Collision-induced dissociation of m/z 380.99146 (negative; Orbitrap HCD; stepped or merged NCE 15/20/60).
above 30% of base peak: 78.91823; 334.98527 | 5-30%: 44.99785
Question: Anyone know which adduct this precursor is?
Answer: [M+HCOO]-
Question: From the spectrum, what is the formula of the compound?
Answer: C14H13BrN2OS
Question: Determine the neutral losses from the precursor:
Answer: CH2O2 (formic acid from the adduct) to 334.98527
Question: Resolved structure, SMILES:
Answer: Brc1cncc(C(=O)NCC2(c3ccsc3)CC2)c1
